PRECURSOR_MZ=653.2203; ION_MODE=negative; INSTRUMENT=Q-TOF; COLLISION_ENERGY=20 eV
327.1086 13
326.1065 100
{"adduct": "[2M-H]-", "neutral_mass": "327.1140", "formula": "C15H21NO5S"}
